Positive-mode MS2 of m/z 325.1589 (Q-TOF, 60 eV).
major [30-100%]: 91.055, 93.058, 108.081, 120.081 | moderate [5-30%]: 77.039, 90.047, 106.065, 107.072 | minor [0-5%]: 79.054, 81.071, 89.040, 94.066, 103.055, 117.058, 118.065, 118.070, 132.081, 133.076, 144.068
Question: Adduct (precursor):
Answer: [M+H]+
Question: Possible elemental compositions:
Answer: C24H20O (+0.6 ppm), C13H25FN2O4S (-0.9 ppm), C16H21F5O (+1.1 ppm), C16H24N2O3S (+2.7 ppm), C13H22F2N2O5 (+6.0 ppm); 39 CHNOPSFCl formulas within 10 ppm
Question: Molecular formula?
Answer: C16H24N2O3S
Question: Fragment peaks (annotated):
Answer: 120.081 C8H10N+, 108.081 C7H10N+, 106.065 C7H8N+, 93.058 C6H7N+, 91.055 C7H7+
Question: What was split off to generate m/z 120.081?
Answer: C8H15NO3S
Question: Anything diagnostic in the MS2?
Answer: 91.055 = benzyl/tropylium; 77.039 = phenyl
Question: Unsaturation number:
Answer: 6
Question: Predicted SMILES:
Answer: CNCC(=O)Nc1cccc(CS(=O)(=O)C2CCCCC2)c1
